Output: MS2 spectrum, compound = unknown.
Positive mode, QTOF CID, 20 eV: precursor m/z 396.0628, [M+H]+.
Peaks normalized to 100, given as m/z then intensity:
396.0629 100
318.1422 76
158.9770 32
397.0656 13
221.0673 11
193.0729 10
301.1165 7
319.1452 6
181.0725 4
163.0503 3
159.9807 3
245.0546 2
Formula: C16H15Cl2N5O3
Groups: amide, benzene ring, imidazole, pyrimidine, aryl chloride
Smiles: Cn1c(=O)c2c(ncn2CC(=O)NCc2ccc(Cl)cc2Cl)n(C)c1=O
Name: N-[(2,4-dichlorophenyl)methyl]-2-(1,3-dimethyl-2,6-dioxo-2,3,6,7-tetrahydro-1H-purin-7-yl)acetamide
